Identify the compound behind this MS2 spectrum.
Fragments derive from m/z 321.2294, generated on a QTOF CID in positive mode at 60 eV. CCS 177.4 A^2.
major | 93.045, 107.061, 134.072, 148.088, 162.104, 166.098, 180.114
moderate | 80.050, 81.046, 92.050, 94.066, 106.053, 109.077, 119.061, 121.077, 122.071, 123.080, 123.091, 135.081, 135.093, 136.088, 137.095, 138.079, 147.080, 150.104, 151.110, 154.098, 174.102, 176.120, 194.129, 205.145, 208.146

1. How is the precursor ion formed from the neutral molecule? [M+H]+
2. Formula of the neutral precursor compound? C17H28N4O2
3. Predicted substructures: amide, methoxy, aniline nitrogen, pyrimidine
4. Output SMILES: C(=O)(N1CCCN(c2cc(C)nc(COC)n2)CC1)C(C)(C)C
